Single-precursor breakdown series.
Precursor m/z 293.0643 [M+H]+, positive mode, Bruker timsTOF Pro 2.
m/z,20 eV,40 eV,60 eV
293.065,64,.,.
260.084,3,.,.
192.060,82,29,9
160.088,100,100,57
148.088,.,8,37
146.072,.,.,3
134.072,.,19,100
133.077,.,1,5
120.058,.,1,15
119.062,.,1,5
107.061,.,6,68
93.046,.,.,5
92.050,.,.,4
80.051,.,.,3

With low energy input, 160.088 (C9H10N3+) is the prominent product ion; with high energy input, 134.072 (C7H8N3+) is.
FRAGMENTS: 192.060 C9H10N3S+; 160.088 C9H10N3+; 148.088 C8H10N3+; 134.072 C7H8N3+
FORMULA: C11H12N6S2
NAME: 5-[({5,7-dimethylimidazo[1,2-a]pyrimidin-2-yl}methyl)sulfanyl]-1,3,4-thiadiazol-2-amine
SMILES: Cc1cc(C)n2cc(CSc3nnc(N)s3)nc2n1
